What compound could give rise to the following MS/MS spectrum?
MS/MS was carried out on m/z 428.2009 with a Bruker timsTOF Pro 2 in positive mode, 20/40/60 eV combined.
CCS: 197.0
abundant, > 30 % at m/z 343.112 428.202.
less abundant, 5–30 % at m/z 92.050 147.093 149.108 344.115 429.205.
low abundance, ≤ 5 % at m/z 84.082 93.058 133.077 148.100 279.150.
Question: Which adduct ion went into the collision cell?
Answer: [M+H]+
Question: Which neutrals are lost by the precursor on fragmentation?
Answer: C5H11N (piperidine) to 343.112
Question: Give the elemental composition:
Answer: C23H29N3O3S
Question: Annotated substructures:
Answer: amide; sulfonamide; benzene ring; pyridine; piperidine
Question: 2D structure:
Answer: O=C(CCc1ccc(S(=O)(=O)N2CCCCC2)cc1)N(Cc1cccnc1)C1CC1
